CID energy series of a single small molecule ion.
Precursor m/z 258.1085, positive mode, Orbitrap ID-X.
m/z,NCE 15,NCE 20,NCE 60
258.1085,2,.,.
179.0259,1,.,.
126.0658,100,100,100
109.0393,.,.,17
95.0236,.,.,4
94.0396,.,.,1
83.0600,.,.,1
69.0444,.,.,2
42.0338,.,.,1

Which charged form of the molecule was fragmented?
[M+H]+
What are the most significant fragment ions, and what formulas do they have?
126.0658 C5H8N3O+; 109.0393 C5H5N2O+
What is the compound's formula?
C10H15N3O5
Natural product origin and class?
Carbohydrates > Nucleosides > Pyrimidine nucleos(t)ides
Structure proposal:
C(O)C1OC(n2ccc(=N)n(C)c2=O)C(O)C1O
Compound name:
3-Methylcytidine
From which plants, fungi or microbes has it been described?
Geodia barretti
